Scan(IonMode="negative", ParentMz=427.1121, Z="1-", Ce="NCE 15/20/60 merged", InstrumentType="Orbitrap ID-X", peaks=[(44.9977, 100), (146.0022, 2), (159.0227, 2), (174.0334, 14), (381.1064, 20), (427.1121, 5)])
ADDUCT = [M+HCOO]-
FORMULA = C16H22N4O3S2
FRAGMENTS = 381.1064 C16H21N4O3S2-
NEUTRAL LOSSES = CH2O2 (formic acid from the adduct) to 381.1064
SMILES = CCn1cnc(S(=O)(=O)N2CCC(C(=O)NCc3cccs3)CC2)c1
NAME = 1-[(1-ETHYL-1H-IMIDAZOL-4-YL)SULFONYL]-N-[(THIOPHEN-2-YL)METHYL]PIPERIDINE-4-CARBOXAMIDE
